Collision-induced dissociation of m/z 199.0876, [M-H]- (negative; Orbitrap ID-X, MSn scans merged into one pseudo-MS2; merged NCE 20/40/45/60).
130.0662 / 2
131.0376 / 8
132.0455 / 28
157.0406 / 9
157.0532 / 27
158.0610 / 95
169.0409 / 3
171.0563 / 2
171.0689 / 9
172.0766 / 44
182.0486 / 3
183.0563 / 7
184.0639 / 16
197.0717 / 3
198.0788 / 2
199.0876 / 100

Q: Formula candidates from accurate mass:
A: C12H12N2O (-0.4 ppm), C4H14ClFN6 (-1.9 ppm)
Q: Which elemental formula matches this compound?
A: C12H12N2O
Q: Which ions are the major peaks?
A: 184.0639 C11H8N2O-; 172.0766 C11H10NO-; 158.0610 C10H8NO-; 157.0532 C10H7NO-; 132.0455 C8H6NO-
Q: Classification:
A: Alkaloids and derivatives / Harmala alkaloids
Q: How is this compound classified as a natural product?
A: Alkaloids / Tryptophan alkaloids
Q: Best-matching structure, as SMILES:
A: CC1=NCCc2c1[nH]c1cc(O)ccc21
Q: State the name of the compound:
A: harmalol
Q: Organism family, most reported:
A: Nitrariaceae
